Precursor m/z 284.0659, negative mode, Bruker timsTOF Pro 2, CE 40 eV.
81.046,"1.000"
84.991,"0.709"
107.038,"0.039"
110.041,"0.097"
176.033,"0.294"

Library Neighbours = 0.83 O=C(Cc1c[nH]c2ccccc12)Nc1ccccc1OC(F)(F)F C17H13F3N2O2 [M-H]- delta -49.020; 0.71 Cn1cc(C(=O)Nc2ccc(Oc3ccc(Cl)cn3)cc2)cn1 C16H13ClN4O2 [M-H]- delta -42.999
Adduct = [M-H]-
Neutral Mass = 285.0725
Candidate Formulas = C14H14ClF2NO (-0.1 ppm), C12H10F3N3O2 (+2.3 ppm), C7H11ClF3N7 (+5.3 ppm), C14H11N3O4 (-6.2 ppm); 31 CHNOPSFCl formulas within 10 ppm
Formula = C12H10F3N3O2
Fragments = 176.033 C7H5F3NO-, 107.038 C6H5NO-, 84.991 CF3O-, 81.046 C4H5N2-
Smiles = Cc1nc(C(=O)Nc2ccc(OC(F)(F)F)cc2)c[nH]1
